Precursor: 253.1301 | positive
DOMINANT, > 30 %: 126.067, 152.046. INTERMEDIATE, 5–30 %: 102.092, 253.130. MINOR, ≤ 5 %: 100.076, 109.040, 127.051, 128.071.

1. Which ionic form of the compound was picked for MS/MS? [M+H]+
2. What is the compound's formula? C11H16N4O3
3. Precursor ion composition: C11H17N4O3+
4. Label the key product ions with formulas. 152.046 C6H6N3O2+, 126.067 C5H8N3O+, 102.092 C5H12NO+
5. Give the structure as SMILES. COc1nccc(NC(=O)N(CCO)C2CC2)n1
6. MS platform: Bruker timsTOF Pro 2
7. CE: 20 eV
8. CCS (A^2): 156.4
